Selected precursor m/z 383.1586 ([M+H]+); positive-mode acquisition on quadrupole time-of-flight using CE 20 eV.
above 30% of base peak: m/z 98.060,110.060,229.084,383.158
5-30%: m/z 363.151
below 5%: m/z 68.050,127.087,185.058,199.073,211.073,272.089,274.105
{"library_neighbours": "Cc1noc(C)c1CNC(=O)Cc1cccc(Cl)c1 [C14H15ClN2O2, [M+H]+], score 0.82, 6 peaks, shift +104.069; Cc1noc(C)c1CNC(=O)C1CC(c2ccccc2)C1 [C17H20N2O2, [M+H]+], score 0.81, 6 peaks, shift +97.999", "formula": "C19H21F3N2O3", "smiles": "Cc1noc(C)c1CNC(=O)C1(c2cccc(C(F)(F)F)c2)CCOCC1"}
